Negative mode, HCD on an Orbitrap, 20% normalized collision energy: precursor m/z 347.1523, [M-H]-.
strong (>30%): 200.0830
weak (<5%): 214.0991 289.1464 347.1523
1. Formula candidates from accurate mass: C14H26Cl2N6 (-0.1 ppm), C17H29FO2S2 (+0.8 ppm), C20H20N4O2 (+2.7 ppm), C16H28O6S (-3.1 ppm), C11H27Cl2FN6O (-3.4 ppm); 30 CHNOPSFCl formulas within 5 ppm
2. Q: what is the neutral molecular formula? C20H20N4O2
3. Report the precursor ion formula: C20H19N4O2-
4. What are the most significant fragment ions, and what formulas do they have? 289.1464 C18H17N4-; 200.0830 C11H10N3O-
5. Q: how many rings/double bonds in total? 13
6. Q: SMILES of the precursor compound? CCc1cc(=O)n(CC(=O)Nc2ccccc2C)c(-c2ccncc2)n1
